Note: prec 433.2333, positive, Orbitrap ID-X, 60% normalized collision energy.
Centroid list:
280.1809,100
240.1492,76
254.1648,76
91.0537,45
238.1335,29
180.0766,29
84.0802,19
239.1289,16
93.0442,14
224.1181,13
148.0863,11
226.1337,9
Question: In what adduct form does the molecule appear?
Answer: [M+H]+
Question: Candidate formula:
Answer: C24H28N6O2
Question: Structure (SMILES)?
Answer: COC(=O)c1cnc(N2CCN(c3nnc(Cc4ccccc4)c(C)c3C)CC2C)cn1
